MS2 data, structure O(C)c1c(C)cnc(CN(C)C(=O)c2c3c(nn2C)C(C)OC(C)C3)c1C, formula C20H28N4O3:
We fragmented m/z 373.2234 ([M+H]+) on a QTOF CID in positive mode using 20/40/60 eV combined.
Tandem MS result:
#Ion m/z | height | annotation
80.050 | 34 | 
93.071 | 44 | 
120.082 | 127 | C8H10N+
149.072 | 559 | C8H9N2O+
150.092 | 183 | C9H12NO+
181.135 | 43 | C10H17N2O+
193.098 | 148 | C10H13N2O2+
207.114 | 126 | C11H15N2O2+
355.213 | 68 | C20H27N4O2+
373.225 | 1000 | C20H29N4O3+
